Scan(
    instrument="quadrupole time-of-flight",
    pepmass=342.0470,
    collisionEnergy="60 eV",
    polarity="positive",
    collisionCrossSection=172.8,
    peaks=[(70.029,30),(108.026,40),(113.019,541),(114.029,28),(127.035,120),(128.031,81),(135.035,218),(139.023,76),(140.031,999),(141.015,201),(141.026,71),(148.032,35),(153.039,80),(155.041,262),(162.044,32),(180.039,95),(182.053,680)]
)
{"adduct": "[M+H]+", "candidate_formulas": "C12H9F2N5O3S (+0.9 ppm), C13H2F3N9 (+3.5 ppm), C9H7F4N5O5 (+4.1 ppm), C14H8ClN7O2 (-9.0 ppm); 108 CHNOPSFCl formulas within 10 ppm", "formula": "C12H9F2N5O3S", "fragments": "182.053 C8H6F2N3+, 113.019 C6H3F2+", "smiles": "Cc1nc(CS(=O)(=O)c2nc(-c3cc(F)cc(F)c3)n[nH]2)no1"}
